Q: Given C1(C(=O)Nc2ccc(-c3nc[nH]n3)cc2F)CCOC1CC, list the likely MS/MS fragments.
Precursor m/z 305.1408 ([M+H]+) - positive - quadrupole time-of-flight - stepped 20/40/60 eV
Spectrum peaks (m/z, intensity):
Medium [5-30%]: 152.0624 180.0689 177.0573 [C8H6FN4+] 287.1299 [C15H16FN4O+] 163.0306 137.0518 178.0414 110.0404 [C6H5FN+] 150.0436
Tall [>30%]: 305.1414 [C15H18FN4O2+] 179.0734 [C8H8FN4+] 205.0528 [C9H6FN4O+]
Collision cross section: 178.5
